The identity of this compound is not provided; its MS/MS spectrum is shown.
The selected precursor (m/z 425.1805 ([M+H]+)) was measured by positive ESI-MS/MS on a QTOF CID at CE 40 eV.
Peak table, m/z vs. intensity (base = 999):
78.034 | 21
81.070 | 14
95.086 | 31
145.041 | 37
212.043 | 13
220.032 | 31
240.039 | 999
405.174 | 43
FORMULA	C20H23F3N4O3
SMILES	CCOC(=O)CCC1CCCN(C(=O)c2cnn(-c3ccccn3)c2C(F)(F)F)C1
